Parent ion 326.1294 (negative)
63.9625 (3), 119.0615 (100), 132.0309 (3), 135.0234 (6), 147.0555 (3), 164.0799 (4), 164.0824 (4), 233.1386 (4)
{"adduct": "[M-H]-", "neutral_mass": "327.1365", "candidate_formulas": "C13H21N5O3S (+0.5 ppm), C14H14FN9 (+3.2 ppm), C10H19F6N3O2 (-4.5 ppm), C12H26ClN3O3S (-5.1 ppm); 40 CHNOPSFCl formulas within 10 ppm", "formula": "C13H21N5O3S", "groups": "amide, sulfonamide, piperazine, pyrazole", "name": "N-methyl-4-(4,5,6,7-tetrahydro-1H-indazole-6-carbonyl)piperazine-1-sulfonamide", "smiles": "CNS(=O)(=O)N1CCN(C(=O)C2CCc3cn[nH]c3C2)CC1", "instrument": "Bruker timsTOF Pro 2", "collision_energy": "60 eV", "ccs": "182.3"}
